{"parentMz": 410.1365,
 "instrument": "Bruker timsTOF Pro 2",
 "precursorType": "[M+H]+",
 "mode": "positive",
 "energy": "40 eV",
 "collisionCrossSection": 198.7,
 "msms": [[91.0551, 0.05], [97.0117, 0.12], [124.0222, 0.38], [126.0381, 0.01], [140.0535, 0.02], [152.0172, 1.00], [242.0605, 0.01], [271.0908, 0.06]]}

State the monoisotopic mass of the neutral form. 409.1283
Candidate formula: C22H23N3OS2
Major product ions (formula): 271.0908 C15H15N2OS+; 152.0172 C7H6NOS+; 124.0222 C6H6NS+; 97.0117 C5H5S+; 91.0551 C7H7+
Loss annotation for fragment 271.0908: C7H9NS
Predicted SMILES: O=C(NCC(c1ccccc1)N1CCc2sccc2C1)c1scnc1C1CC1
